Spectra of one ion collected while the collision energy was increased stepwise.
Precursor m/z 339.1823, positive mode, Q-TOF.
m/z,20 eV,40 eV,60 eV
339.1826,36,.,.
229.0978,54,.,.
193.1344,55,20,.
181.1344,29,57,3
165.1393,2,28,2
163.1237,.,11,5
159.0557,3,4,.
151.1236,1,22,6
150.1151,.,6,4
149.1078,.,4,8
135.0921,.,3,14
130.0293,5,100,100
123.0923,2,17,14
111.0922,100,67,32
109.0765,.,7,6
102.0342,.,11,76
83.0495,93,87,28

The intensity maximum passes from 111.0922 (C6H11N2+) at low energy to 130.0293 (C8H4NO+) at high energy.
{"adduct": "[M+H]+", "fragments": "229.0978 C13H13N2O2+, 193.1344 C11H17N2O+, 181.1344 C10H17N2O+, 165.1393 C10H17N2+, 163.1237 C10H15N2+, 151.1236 C9H15N2+, 135.0921 C8H11N2+, 130.0293 C8H4NO+", "formula": "C19H22N4O2", "smiles": "Cc1nn(C)c(C)c1C1OCCC1CNC(=O)c1cccc(C#N)c1"}
